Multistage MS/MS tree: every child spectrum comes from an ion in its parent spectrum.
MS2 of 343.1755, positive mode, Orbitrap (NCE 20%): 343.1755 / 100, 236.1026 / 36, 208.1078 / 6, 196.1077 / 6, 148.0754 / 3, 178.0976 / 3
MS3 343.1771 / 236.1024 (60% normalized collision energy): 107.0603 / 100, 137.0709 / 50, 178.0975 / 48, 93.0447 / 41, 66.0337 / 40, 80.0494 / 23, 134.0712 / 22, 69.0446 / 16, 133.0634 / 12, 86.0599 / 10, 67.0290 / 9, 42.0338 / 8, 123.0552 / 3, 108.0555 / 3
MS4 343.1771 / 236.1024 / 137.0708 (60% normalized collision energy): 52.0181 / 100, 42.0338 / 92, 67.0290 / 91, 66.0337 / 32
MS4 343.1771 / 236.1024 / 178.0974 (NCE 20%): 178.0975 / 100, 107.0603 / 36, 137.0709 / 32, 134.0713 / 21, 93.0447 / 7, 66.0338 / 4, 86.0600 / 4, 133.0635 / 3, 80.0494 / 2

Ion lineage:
C18H23N4O3+, minus C7H9N gives C11H14N3O3+, minus C2H2O2 gives C9H12N3O+
Precursor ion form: [M+H]+. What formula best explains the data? C18H22N4O3. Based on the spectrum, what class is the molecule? Benzenoids > Benzene and substituted derivatives > Anilides. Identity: N-METHYL-2-[4-METHYL-2-(MORPHOLIN-4-YL)-6-OXO-1,6-DIHYDROPYRIMIDIN-1-YL]-N-PHENYLACETAMIDE. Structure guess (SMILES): Cc1cc(=O)n(CC(=O)N(C)c2ccccc2)c(N2CCOCC2)n1.
